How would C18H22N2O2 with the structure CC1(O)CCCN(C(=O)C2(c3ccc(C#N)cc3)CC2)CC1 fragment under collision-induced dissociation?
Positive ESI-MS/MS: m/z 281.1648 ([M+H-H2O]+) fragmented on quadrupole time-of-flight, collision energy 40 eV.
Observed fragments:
strong (>30%): 115.055 [C9H7+] 142.066 [C10H8N+]
medium (5-30%): 95.086 [C7H11+] 116.050 [C8H6N+] 140.050 [C10H6N+]
weak (<5%): 67.055 [C5H7+] 93.071 [C7H9+] 110.097 [C7H12N+]
CCS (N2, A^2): 169.0
